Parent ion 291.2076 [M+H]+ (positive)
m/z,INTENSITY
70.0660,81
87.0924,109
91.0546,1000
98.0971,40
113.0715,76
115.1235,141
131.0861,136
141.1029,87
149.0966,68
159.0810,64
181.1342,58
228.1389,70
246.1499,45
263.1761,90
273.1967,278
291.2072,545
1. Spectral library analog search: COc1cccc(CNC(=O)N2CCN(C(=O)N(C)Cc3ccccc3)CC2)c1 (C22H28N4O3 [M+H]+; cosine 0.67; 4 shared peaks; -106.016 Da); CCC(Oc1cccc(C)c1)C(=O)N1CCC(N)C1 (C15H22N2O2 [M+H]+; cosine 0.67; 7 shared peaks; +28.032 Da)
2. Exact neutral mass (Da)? 290.1994
3. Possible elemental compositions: C15H31O3P (-2.6 ppm), C17H26N2O2 (+3.1 ppm), C16H31ClO2 (-3.2 ppm), C14H30N2O2S (-8.5 ppm); 9 CHNOPSFCl formulas within 10 ppm
4. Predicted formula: C17H26N2O2
5. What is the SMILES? CN(C)C1CCN(C(=O)C(C)(O)CCc2ccccc2)C1
6. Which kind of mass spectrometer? Bruker timsTOF Pro 2
7. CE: stepped 20/40/60 eV
8. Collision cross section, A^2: 162.5
